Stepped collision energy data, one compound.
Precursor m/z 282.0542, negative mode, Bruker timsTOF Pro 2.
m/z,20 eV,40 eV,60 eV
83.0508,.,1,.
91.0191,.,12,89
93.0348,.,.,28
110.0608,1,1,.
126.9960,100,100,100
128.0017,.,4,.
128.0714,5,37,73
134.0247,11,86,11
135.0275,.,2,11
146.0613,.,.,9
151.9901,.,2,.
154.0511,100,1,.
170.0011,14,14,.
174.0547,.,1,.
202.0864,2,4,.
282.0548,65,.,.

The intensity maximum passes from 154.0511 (C7H8NO3-) at low energy to 126.9960 (C6H4ClO-) at high energy.
Q: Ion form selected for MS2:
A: [M-H]-
Q: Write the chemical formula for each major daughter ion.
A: 170.0011 C7H5ClNO2-; 154.0511 C7H8NO3-; 134.0247 C7H4NO2-; 128.0714 C6H10NO2-; 126.9960 C6H4ClO-; 93.0348 C6H5O-; 91.0191 C6H3O-
Q: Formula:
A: C13H14ClNO4
Q: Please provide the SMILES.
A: O=C(NC1CCCC1C(=O)O)c1ccc(O)c(Cl)c1
